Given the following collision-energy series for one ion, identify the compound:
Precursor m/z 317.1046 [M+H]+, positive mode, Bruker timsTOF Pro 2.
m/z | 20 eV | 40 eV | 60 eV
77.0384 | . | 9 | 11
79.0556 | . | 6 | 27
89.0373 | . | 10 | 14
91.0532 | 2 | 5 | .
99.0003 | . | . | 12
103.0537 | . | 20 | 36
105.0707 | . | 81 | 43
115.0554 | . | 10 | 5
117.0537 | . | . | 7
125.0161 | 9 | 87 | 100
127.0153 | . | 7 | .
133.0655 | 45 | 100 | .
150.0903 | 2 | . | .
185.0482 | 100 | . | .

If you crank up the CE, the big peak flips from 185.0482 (C8H10ClN2O+) to 125.0161 (C7H6Cl+).
1. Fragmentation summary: 185.0482 C8H10ClN2O+, 133.0655 C9H9O+, 125.0161 C7H6Cl+, 105.0707 C8H9+, 103.0537 C8H7+, 89.0373 C7H5+, 79.0556 C6H7+, 77.0384 C6H5+
2. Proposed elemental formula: C17H17ClN2O2
3. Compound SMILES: O=C(NCc1cccc(Cl)c1)NC1c2ccccc2CC1O
